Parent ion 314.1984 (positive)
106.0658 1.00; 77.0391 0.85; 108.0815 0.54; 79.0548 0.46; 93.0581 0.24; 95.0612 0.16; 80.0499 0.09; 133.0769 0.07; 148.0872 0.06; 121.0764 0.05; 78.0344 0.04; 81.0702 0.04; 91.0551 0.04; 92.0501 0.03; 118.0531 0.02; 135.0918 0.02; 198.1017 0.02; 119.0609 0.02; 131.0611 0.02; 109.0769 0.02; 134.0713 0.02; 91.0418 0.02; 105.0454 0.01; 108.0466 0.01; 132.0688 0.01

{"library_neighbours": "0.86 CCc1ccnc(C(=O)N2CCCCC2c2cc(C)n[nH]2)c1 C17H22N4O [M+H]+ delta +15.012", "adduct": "[M+H]+", "formula": "C17H23N5O", "fragments": "148.0872 C8H10N3+, 133.0769 C8H9N2+, 108.0815 C7H10N+, 106.0658 C7H8N+, 95.0612 C5H7N2+, 93.0581 C6H7N+, 80.0499 C5H6N+, 77.0391 C6H5+", "groups": "amide, tertiary amine, pyridine, pyrrolidine, pyrazole", "smiles": "CNC(=O)C1CN(Cc2cncc(C)c2)CC1c1cnn(C)c1", "instrument": "Bruker timsTOF Pro 2", "collision_energy": "60 eV", "ccs": "180.5"}
